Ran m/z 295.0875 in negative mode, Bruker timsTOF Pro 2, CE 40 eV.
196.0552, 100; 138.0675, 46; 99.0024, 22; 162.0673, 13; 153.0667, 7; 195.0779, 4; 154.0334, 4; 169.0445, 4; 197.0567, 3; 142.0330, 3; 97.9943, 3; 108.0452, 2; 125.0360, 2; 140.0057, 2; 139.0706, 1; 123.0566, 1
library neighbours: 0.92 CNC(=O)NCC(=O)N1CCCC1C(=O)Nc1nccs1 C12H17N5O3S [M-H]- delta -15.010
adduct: [M-H]-
formula: C12H16N4O3S
fragments: 196.0552 C8H10N3OS-, 195.0779 C9H11N2O3-, 153.0667 C7H9N2O2-, 138.0675 C6H8N3O-, 99.0024 C3H3N2S-
groups: amide, pyrrolidine, thiazole
smiles: CC(=O)NCC(=O)N1CCCC1C(=O)Nc1nccs1
name: 1-(2-acetamidoacetyl)-N-(1,3-thiazol-2-yl)pyrrolidine-2-carboxamide
